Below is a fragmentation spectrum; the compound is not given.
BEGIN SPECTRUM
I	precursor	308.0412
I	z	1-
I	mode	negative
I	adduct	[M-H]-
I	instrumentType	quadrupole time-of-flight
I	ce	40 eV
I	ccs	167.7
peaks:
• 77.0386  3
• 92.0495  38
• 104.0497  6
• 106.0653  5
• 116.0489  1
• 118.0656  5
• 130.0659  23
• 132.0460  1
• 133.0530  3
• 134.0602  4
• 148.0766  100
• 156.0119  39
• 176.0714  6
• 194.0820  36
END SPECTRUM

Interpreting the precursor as [M-H]- gives M = 308.0412 + 1.0073, i.e. 309.0485 Da.
formula_candidates=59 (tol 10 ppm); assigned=C11H13F2NO5S; error=+0.7 ppm; rdbe=5
Diagnostic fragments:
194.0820 C10H12NO3-, loss of CF2O2S
176.0714 C10H10NO2-, loss of CH2F2O3S
148.0766 C9H10NO-, loss of C2H2F2O4S
130.0659 C9H8N-, loss of C2H4F2O5S
92.0495 C6H6N-, loss of C5H6F2O5S
Fragment-to-structure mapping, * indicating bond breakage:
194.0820 *c1ccccc1NCC(C)(O)C(=O)O
148.0766 *c1ccccc1NCC(*)(C)O
92.0495 *Nc1ccccc1*
We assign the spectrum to 3-[(2-difluoromethanesulfonylphenyl)amino]-2-hydroxy-2-methylpropanoic acid, formula C11H13F2NO5S, SMILES CC(O)(CNc1ccccc1S(=O)(=O)C(F)F)C(=O)O.
